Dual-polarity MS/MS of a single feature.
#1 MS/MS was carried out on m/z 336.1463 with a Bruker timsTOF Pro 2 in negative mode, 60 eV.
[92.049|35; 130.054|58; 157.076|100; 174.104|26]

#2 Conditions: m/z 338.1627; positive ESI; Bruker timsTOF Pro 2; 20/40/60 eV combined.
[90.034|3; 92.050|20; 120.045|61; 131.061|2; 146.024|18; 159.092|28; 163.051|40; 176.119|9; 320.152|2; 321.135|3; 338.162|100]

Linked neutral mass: 337.1536 from 336.1463 as [M-H]-, 337.1554 from 338.1627 as [M+H]+
Question: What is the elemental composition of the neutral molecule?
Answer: C18H19N5O2
Question: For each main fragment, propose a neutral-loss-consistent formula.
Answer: from the [M-H]- precursor, 174.104 C10H12N3-, 157.076 C10H9N2-, 130.054 C8H6N2-, 92.049 C6H6N-
Question: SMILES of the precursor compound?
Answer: NC(=O)Nc1ccc(C(=O)NCCCc2nc3ccccc3[nH]2)cc1
